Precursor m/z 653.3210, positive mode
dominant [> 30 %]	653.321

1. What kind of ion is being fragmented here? [M+H]+
2. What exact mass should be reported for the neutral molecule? 652.3149
3. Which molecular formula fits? C39H44N2O7
4. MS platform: Orbitrap ID-X
5. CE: NCE 20%
